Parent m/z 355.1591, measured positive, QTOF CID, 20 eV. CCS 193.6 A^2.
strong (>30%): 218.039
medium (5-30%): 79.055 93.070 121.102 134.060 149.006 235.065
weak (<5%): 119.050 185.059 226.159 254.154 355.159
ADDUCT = [M+H]+
FORMULA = C19H22N4OS
SMILES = O=C(c1ccc(CSc2nnc[nH]2)cc1)N1CC2(CCC2)C1C1CC1
NAME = 1-cyclopropyl-2-{4-[(4H-1,2,4-triazol-3-ylsulfanyl)methyl]benzoyl}-2-azaspiro[3.3]heptane
